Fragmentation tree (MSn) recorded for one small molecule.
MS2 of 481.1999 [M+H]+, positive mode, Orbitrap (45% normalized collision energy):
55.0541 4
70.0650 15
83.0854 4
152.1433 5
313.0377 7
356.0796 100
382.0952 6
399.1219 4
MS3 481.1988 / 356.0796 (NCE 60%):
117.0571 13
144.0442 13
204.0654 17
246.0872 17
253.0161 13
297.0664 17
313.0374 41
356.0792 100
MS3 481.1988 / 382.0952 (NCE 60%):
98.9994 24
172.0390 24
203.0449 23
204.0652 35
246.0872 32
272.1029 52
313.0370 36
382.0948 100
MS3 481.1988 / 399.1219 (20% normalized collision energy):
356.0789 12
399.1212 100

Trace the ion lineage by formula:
C26H30ClN4O3+, minus C8H15N gives C18H15ClN3O3+
C26H30ClN4O3+, minus C6H13N gives C20H17ClN3O3+
C26H30ClN4O3+, minus C6H10 gives C20H20ClN4O3+
{"formula": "C26H29ClN4O3", "smiles": "COC(=O)c1ccc2c(=O)n(-c3ccc(Cl)cc3)c(N3CCN(C4CCCCC4)CC3)nc2c1"}
